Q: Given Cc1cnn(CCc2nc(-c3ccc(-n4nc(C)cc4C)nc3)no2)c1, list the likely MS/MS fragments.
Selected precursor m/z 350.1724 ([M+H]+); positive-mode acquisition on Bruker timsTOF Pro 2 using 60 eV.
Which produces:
质荷比|相对强度
215.093|1.00
172.062|0.48
199.098|0.29
171.056|0.29
214.109|0.28
171.080|0.21
174.067|0.19
119.025|0.19
173.082|0.17
156.066|0.16
170.072|0.16
132.066|0.15
131.061|0.15
158.071|0.12
118.041|0.11
